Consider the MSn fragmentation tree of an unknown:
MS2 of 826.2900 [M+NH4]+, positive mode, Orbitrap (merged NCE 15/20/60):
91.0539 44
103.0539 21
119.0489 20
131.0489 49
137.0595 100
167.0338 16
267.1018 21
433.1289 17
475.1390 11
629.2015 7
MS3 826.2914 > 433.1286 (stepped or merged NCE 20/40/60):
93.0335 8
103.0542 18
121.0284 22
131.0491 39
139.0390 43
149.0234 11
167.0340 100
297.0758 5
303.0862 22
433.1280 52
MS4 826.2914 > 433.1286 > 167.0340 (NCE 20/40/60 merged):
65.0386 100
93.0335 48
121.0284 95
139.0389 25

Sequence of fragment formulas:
C41H48NO17+ -(C16H27NO10)-> C25H21O7+
Neutral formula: C41H44O17. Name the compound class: Terpene glycosides. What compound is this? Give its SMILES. O=C(C=Cc1ccccc1)OCC=C1C(OC2OC(CO)C(O)C(O)C2O)OC=C(C(=O)OCCc2ccc(O)c(O)c2)C1CC(=O)OCCc1ccc(O)c(O)c1.
